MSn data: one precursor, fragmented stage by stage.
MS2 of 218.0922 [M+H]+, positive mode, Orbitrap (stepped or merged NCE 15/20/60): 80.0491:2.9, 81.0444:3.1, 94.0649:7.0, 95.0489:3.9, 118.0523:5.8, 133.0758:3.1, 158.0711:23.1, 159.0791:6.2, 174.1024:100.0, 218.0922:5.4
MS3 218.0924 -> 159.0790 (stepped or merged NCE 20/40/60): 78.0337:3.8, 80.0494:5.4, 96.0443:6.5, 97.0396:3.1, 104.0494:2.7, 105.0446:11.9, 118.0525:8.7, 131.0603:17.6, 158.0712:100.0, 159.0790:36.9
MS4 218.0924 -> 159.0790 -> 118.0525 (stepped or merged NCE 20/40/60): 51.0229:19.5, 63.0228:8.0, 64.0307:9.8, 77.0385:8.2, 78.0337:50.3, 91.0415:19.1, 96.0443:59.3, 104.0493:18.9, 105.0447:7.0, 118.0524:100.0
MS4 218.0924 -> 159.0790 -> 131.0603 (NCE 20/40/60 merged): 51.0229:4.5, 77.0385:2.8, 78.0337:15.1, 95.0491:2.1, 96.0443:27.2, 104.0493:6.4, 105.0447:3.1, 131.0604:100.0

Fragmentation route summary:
C11H12N3O2+ -(C2H3O2)-> C9H9N3+ -(C2H3N)-> C7H6N2+
C11H12N3O2+ -(C2H3O2)-> C9H9N3+ -(CH2N)-> C8H7N2+
- Molecular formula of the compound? C11H11N3O2
- Proposed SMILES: Cc1cc(C(=O)O)c(C)n1-c1ncccn1
